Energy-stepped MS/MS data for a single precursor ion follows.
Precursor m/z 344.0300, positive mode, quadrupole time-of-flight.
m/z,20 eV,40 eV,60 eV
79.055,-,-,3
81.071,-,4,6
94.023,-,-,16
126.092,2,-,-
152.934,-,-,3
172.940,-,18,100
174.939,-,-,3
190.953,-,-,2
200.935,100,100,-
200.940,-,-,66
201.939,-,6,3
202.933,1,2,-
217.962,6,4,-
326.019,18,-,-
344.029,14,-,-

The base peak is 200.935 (C7H3BrFO+) when the collision energy is low and 172.940 (C6H3BrF+) when it is high.
- PRECURSOR_TYPE: [M+H]+
- Identify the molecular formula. C14H15BrFNO3
- Enter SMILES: O=C(NC1CCC(C(=O)O)CC1)c1ccc(F)c(Br)c1
